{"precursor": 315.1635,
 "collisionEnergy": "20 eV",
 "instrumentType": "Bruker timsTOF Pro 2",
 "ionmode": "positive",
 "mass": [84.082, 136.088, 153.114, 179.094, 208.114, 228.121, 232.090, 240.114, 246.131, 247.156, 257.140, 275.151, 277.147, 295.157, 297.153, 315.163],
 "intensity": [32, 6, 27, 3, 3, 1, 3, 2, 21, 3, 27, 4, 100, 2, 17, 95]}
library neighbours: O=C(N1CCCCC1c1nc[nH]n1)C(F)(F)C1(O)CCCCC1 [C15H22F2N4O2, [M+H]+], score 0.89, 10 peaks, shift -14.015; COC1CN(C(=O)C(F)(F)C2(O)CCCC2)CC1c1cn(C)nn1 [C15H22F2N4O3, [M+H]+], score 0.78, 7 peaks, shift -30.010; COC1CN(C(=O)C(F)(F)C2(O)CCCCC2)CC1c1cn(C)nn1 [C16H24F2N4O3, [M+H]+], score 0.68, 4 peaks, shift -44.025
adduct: [M+H]+
candidate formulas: C15H24FN2O2P (+0.9 ppm), C14H20F2N4O2 (+2.5 ppm), C13H22N4O5 (-8.9 ppm); 31 CHNOPSFCl formulas within 10 ppm
formula: C14H20F2N4O2
precursor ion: C14H21F2N4O2+
fragments: 297.153 C14H19F2N4O+, 275.151 C14H19N4O2+, 247.156 C13H19N4O+, 246.131 C12H18F2NO2+, 208.114 C9H16F2NO2+, 84.082 C5H10N+
smiles: C1(c2nc[nH]n2)CCCCN1C(=O)C(F)(F)C1(O)CCCC1
name: 2,2-difluoro-2-(1-hydroxycyclopentyl)-1-[2-(1H-1,2,4-triazol-3-yl)piperidin-1-yl]ethan-1-one
